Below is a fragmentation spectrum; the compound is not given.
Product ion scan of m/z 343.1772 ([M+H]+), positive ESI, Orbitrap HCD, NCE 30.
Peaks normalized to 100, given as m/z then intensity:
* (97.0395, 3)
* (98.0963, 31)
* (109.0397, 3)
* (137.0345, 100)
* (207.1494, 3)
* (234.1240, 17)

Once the [M+H]+ adduct is accounted for, M = 343.1772 - 1.0073 = 342.1699 Da.
Note: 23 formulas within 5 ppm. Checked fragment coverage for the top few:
C15H23FN4O4 -1.2 ppm, 100%
C18H22N4O3 +2.1 ppm, 100%
C16H27N2O4P -2.7 ppm, 100%
Rather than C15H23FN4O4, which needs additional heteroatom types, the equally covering C18H22N4O3 is selected (+2.1 ppm, RDBE 10).
Going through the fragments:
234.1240 C12H16N3O2+, loss of C6H7NO
137.0345 C6H5N2O2+, loss of C12H18N2O
98.0963 C6H12N+, loss of C12H11N3O3
Portions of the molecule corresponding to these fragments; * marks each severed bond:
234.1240 *CC1CCCN(C(=O)Cn2ncccc2=O)C1
137.0345 *C(=O)Cn1ncccc1=O
98.0963 *CC1CCCN(*)C1
Taken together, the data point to Cc1cccc(OCC2CCCN(C(=O)Cn3ncccc3=O)C2)n1 (C18H22N4O3).
